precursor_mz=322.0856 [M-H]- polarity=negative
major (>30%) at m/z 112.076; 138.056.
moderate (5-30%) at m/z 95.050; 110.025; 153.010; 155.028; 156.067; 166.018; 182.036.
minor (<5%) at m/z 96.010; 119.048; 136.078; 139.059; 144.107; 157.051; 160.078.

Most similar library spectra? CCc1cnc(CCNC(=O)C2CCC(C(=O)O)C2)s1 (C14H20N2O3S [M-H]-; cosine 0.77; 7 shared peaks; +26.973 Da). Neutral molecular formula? C16H18ClNO4. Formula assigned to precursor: C16H17ClNO4-. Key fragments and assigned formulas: 156.067 C7H10NO3-; 155.028 C8H8ClO-; 153.010 C8H6ClO-; 138.056 C7H8NO2-; 112.076 C6H10NO-. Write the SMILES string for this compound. O=C(O)C1CCC(C(=O)NCc2cc(Cl)cc3c2OCC3)C1. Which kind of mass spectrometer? Bruker timsTOF Pro 2. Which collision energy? 60 eV. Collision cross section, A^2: 173.1.
